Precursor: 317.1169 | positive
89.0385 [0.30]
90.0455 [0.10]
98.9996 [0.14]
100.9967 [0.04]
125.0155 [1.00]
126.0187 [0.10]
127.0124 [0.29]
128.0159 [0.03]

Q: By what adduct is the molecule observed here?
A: [M+H]+
Q: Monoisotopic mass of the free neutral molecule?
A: 316.1091
Q: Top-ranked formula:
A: C16H17ClN4O
Q: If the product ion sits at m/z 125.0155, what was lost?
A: C9H12N4O
Q: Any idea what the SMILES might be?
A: O=C(Nc1ncn(Cc2ccc(Cl)cc2)n1)C1CC1C1CC1
Q: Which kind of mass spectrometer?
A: Bruker timsTOF Pro 2
Q: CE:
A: 60 eV
Q: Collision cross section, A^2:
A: 183.5
